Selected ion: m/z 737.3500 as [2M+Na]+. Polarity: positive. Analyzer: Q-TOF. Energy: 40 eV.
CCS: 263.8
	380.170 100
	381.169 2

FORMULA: C18H23N5O3
FRAGMENTS: 380.170 C18H23N5NaO3+
